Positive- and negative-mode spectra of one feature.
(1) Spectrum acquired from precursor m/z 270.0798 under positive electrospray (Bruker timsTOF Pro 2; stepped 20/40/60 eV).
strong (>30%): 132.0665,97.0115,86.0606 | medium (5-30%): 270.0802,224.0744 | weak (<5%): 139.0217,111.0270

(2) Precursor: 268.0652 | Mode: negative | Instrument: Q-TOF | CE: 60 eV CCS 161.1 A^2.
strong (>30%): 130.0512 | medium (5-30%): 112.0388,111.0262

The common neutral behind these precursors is 269.0725 from 270.0798 as [M+H]+; 269.0725 from 268.0652 as [M-H]-.
{"formula": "C12H15NO4S", "fragments": "from the [M+H]+ precursor, 224.0744 C11H14NO2S+, 132.0665 C5H10NO3+, 111.0270 C6H7S+, 97.0115 C5H5S+, 86.0606 C4H8NO+", "smiles": "O=C(O)C1CN(C(=O)CCc2cccs2)CCO1", "name": "4-[3-(thiophen-2-yl)propanoyl]morpholine-2-carboxylic acid"}
